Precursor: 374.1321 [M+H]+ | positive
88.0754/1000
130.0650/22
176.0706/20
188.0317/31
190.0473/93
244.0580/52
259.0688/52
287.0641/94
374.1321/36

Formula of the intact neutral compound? C16H18F3N3O4. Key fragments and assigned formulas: 287.0641 C12H10F3N2O3+; 259.0688 C11H10F3N2O2+; 244.0580 C11H9F3NO2+; 190.0473 C8H7F3NO+; 88.0754 C4H10NO+. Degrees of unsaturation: 8. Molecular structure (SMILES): O=C(NC1CCN(c2cccc(OC(F)(F)F)c2)C1=O)N1CCCCO1. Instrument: Orbitrap ID-X, MSn scans merged into one pseudo-MS2. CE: NCE 20/30/40/60 merged.
